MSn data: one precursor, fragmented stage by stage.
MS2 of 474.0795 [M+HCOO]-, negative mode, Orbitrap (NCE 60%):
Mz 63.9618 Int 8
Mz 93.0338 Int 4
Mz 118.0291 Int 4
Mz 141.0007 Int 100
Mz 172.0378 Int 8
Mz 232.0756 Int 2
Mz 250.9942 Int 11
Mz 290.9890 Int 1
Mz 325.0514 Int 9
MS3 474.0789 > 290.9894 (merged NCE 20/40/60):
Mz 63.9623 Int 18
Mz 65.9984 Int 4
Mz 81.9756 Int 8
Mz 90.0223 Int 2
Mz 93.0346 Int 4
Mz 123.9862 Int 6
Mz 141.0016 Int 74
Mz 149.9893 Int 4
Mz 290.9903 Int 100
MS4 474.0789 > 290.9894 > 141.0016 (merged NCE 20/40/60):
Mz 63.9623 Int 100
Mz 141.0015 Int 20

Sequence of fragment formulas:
C21H20N3O6S2- -(C9H13NO3)-> C12H7N2O3S2- -(C6H2N2OS)-> C6H5O2S-
Q: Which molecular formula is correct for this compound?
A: C20H19N3O4S2
Q: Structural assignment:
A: C(C)Oc1ccc(NC(=O)CSc2ccc(S(=O)(=O)c3ccccc3)nn2)cc1
Q: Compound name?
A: 2-{[6-(BENZENESULFONYL)PYRIDAZIN-3-YL]SULFANYL}-N-(4-ETHOXYPHENYL)ACETAMIDE
